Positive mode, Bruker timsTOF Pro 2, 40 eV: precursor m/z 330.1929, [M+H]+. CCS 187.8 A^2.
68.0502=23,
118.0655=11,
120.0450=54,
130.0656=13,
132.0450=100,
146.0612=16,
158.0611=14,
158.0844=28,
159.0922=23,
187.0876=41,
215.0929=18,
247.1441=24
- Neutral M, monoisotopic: 329.1852
- Provide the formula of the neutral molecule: C17H23N5O2
- Looking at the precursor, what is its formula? C17H24N5O2+
- What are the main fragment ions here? 247.1441 C14H19N2O2+; 187.0876 C11H11N2O+; 158.0844 C10H10N2+; 132.0450 C8H6NO+; 120.0450 C7H6NO+
- Identify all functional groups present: amide; aniline nitrogen; benzene ring; morpholine
- Propose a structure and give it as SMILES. CC1CN(C(=O)c2ccc(NCc3cnnn3C)cc2)CC(C)O1
